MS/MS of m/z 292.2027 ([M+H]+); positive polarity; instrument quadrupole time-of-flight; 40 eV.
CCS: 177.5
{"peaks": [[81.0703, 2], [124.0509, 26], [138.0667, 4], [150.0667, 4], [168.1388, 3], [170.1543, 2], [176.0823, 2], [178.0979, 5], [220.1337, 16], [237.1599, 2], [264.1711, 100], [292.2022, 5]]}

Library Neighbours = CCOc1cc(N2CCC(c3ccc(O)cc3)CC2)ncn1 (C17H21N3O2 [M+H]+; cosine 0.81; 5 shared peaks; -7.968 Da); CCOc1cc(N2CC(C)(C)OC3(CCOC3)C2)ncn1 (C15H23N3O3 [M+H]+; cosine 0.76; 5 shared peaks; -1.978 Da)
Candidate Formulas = C9H25N9S (+0.2 ppm), C16H25N3O2 (+2.6 ppm), C14H30NO3P (-3.1 ppm), C13H29N3O2S (-9.0 ppm), C11H23F2N7 (-9.9 ppm); 9 CHNOPSFCl formulas within 10 ppm
Formula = C16H25N3O2
Fragments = 264.1711 C14H22N3O2+; 178.0979 C9H12N3O+; 124.0509 C5H6N3O+
Smiles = CCOc1cc(N2CCC(C3CCOCC3)CC2)ncn1
